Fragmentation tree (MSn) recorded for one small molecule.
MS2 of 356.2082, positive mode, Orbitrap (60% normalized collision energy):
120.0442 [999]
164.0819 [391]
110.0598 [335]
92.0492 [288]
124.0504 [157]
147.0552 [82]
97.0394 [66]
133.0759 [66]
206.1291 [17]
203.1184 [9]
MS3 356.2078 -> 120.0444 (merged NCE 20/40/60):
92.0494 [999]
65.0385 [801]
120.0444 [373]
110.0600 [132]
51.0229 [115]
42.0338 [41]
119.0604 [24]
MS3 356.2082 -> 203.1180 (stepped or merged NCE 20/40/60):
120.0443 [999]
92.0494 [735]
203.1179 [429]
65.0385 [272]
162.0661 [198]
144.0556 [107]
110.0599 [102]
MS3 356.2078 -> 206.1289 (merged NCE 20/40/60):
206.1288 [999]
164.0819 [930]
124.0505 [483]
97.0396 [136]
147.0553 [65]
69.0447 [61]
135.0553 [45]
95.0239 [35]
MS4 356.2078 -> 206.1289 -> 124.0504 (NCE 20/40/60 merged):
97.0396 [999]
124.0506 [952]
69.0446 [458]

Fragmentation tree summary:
C19H26N5O2+ -(C12H20N4O)-> C7H6NO+
C19H26N5O2+ -(C7H11N3O)-> C12H15N2O+
C19H26N5O2+ -(C8H10N2O)-> C11H16N3O+ -(C6H10)-> C5H6N3O+
Ionized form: [M+H]+
Give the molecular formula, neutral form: C19H25N5O2
In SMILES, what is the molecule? CCCOc1nccnc1N1CCC(N(C)C(=O)c2ccc(C)nc2)C1
Compound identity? N,6-DIMETHYL-N-[1-(3-PROPOXYPYRAZIN-2-YL)PYRROLIDIN-3-YL]PYRIDINE-3-CARBOXAMIDE
